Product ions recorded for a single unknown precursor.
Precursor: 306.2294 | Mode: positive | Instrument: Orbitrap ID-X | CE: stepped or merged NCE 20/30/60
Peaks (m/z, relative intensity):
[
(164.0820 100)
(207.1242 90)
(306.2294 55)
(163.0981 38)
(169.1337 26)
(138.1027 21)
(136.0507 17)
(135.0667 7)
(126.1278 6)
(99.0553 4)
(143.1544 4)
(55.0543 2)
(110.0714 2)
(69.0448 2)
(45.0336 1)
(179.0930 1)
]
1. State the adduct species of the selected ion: [M+H]+
2. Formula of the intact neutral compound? C16H27N5O
3. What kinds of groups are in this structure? amide, tertiary amine, aniline nitrogen, piperidine, pyrazole
4. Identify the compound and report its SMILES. C1CNc2c(C(=O)NCCN3CCCC(C)C3)c(C)nn2C1
